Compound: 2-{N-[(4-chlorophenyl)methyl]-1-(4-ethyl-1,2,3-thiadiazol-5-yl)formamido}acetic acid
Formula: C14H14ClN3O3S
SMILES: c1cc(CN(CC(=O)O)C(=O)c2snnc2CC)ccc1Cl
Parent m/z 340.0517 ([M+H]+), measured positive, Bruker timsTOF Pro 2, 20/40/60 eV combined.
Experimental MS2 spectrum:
89.039; 4 "C7H5+"
115.033; 28 "C4H7N2S+"
125.016; 100 "C7H6Cl+"
141.012; 4 "C5H5N2OS+"
142.075; 2
158.041; 2
239.039; 7
340.051; 67 "C14H15ClN3O3S+"
CCS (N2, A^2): 174.3
